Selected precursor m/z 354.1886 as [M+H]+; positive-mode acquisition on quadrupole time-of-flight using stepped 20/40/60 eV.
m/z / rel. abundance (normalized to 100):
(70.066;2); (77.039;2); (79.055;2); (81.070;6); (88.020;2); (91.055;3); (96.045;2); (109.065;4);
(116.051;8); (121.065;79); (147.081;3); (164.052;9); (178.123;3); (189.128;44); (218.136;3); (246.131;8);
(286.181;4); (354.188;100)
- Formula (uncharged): C19H25F2NO3
- Top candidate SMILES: O(C)c1ccc(C2(C(=O)N3CCC(OC(F)F)C3)CCCCC2)cc1
